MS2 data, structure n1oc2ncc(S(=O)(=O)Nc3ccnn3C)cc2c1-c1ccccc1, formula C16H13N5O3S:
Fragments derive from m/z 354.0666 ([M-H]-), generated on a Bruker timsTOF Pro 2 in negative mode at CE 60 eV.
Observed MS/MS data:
strong (>30%): 168.0456 96.0567 [C4H6N3-]
medium (5-30%): 195.0562 [C12H7N2O-] 118.0174 89.0147 [C5HN2-] 81.0333
weak (<5%): 274.0721 259.0615 247.0629 212.0579 197.0336 182.0497 156.0196 154.0282 143.0246 102.0228 [C6H2N2-]
